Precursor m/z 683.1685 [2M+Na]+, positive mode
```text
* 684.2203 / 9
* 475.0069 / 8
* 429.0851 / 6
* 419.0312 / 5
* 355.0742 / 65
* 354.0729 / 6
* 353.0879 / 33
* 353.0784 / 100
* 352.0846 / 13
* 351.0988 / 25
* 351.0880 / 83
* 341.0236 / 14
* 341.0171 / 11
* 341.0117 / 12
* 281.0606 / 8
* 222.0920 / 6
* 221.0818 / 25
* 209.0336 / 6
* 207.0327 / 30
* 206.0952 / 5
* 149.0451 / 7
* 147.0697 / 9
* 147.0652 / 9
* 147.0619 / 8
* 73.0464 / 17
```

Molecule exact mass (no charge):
330.0884
Which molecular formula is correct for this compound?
C16H15ClN4O2
What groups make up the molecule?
amide, benzene ring, furan, aryl chloride
Elucidated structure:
Cc1c(Cl)ccc2c(CC(=O)N3CCn4cnnc4C3)coc12
Known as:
2-(6-chloro-7-methyl-1-benzofuran-3-yl)-1-{5H,6H,7H,8H-[1,2,4]triazolo[4,3-a]pyrazin-7-yl}ethan-1-one
MS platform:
Bruker timsTOF Pro 2
CE:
stepped 20/40/60 eV
CCS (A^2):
242.5
